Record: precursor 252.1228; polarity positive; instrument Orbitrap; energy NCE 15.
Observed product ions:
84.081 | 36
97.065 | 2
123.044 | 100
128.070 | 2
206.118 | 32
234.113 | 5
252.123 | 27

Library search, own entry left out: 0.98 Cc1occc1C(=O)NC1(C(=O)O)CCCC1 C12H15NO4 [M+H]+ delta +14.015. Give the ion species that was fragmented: [M+H]+. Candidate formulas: C13H17NO4 (-0.9 ppm), C7H18N5O3P (+3.2 ppm), C14H18FNS (+4.5 ppm); 5 CHNOPSFCl formulas within 5 ppm. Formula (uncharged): C13H17NO4. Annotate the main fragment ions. 234.113 C13H16NO3+, 206.118 C12H16NO2+, 123.044 C7H7O2+, 84.081 C5H10N+. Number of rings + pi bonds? 6. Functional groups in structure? carboxylic acid, amide, piperidine, furan. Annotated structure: c1(C)cc(C)c(C(=O)N2CCCCC2C(=O)O)o1.
